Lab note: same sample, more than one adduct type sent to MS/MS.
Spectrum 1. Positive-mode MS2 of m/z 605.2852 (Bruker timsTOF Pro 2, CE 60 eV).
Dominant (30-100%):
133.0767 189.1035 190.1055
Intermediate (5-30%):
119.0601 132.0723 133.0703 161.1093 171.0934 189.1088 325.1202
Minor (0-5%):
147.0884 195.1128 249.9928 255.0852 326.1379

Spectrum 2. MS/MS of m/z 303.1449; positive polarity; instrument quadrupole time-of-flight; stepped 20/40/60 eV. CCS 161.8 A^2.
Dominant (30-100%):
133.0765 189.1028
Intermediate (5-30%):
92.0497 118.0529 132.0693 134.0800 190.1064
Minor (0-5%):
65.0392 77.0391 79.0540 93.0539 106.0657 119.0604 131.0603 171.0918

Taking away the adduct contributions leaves 302.1390 from 605.2852 as [2M+H]+; 302.1376 from 303.1449 as [M+H]+.
Question: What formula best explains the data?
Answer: C15H18N4O3
Question: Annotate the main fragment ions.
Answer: from the [M+H]+ precursor, 189.1028 C11H13N2O+, 133.0765 C8H9N2+, 132.0693 C8H8N2+, 118.0529 C7H6N2+, 92.0497 C6H6N+
Question: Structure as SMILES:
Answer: COCc1noc(CN2CC(C)C(=O)Nc3ccccc32)n1
Question: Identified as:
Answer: 5-{[3-(methoxymethyl)-1,2,4-oxadiazol-5-yl]methyl}-3-methyl-2,3,4,5-tetrahydro-1H-1,5-benzodiazepin-2-one
